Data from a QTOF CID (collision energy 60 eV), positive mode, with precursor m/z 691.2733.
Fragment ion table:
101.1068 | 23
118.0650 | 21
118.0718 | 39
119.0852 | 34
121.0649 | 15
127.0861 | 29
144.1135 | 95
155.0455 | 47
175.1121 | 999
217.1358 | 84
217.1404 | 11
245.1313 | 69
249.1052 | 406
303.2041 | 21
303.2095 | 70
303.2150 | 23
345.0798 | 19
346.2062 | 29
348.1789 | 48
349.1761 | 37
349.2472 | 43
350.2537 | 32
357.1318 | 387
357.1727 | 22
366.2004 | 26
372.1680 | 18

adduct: [2M+Na]+
formula: C19H18N4O2
precursor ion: C38H36N8NaO4+
fragments: 357.1318 C19H18N4NaO2+; 119.0852 C9H11+
groups: amide, phenol, benzene ring, pyridine, pyrazole
smiles: Cc1c(C(=O)NC2CCc3c(O)cccc32)cnn1-c1ccccn1
